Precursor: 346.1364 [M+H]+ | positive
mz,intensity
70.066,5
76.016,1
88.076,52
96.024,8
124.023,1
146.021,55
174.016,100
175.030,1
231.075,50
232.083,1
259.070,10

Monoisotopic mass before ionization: 345.1300. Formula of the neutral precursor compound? C15H18F3N3O3. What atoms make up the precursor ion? C15H19F3N3O3+. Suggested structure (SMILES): CCC(NC(=O)c1cccnc1C(F)(F)F)C(=O)N1CCOCC1. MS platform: Bruker timsTOF Pro 2. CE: 20/40/60 eV combined. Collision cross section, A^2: 171.1.
